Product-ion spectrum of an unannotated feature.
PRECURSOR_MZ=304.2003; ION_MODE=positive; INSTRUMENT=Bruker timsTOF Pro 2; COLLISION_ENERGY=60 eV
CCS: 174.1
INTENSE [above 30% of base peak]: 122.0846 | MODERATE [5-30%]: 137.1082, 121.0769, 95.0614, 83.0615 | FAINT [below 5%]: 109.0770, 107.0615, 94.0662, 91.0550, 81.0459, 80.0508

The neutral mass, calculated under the [M+H]+ assumption, is 304.2003 - 1.0073 = 303.1930 Da.
9 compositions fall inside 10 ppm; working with C15H24F3N3 (+2.6 ppm; RDBE 4).
MS2 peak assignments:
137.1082 C8H13N2+, loss of C7H12F3N
122.0846 C7H10N2+, loss of C8H15F3N
121.0769 C7H9N2+, loss of C8H16F3N
109.0770 C6H9N2+, loss of C9H16F3N
83.0615 C4H7N2+, loss of C11H18F3N
Identified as CC(C)(C)c1n[nH]cc1CNC1CCC(C(F)(F)F)CC1 (molecular formula C15H24F3N3).
